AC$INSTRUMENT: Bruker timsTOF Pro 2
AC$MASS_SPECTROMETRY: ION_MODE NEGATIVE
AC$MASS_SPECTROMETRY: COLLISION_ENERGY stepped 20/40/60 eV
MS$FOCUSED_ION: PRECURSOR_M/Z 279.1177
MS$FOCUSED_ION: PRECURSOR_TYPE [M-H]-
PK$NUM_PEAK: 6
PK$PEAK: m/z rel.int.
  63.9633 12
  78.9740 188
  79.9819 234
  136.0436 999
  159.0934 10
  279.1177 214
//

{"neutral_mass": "280.1245", "precursor_ion": "C14H19N2O2S-", "fragments": "136.0436 C4H10NO2S-, 79.9819 H2NO2S-, 78.9740 HNO2S-", "formula": "C14H20N2O2S", "rdbe": "6", "groups": "sulfonamide, benzene ring, indole", "smiles": "CCCCS(=O)(=O)NCCc1c[nH]c2ccccc12"}
